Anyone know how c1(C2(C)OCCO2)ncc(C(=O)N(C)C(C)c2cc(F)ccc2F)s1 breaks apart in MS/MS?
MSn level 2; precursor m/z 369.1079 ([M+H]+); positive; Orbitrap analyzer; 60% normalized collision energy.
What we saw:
Strong, above 30% of base peak | 87.0437 [C4H7O2+]
Medium, 5-30% | 43.0177 [C2H3O+] / 86.0055 [C3H4NS+] / 121.0444 [C8H6F+] / 141.0507 [C8H7F2+]
Weak, below 5% | 58.9947 / 91.0538 [C7H7+] / 112.0211 [C5H6NS+] / 129.0443 / 143.0270 [C5H7N2OS+]
